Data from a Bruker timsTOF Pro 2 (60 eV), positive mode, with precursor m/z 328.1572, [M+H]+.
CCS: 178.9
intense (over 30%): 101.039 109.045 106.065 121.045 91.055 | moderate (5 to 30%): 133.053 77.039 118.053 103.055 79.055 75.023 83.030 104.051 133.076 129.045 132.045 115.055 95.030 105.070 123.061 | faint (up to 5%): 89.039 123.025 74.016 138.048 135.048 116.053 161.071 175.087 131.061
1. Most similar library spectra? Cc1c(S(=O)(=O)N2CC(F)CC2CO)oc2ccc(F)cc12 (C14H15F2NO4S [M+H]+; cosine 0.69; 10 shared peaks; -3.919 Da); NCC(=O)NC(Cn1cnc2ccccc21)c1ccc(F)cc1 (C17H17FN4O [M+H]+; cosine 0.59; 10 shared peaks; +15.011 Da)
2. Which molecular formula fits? C17H18FN5O
3. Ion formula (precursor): C17H19FN5O+
4. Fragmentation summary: 121.045 C8H6F+; 109.045 C7H6F+; 101.039 C8H5+; 91.055 C7H7+; 77.039 C6H5+
5. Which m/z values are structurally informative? 109.045 = fluorobenzyl; 91.055 = benzyl/tropylium; 77.039 = phenyl
6. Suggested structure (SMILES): c1cc(F)ccc1C(CNc1nnnn1-c1ccc(C)cc1)OC
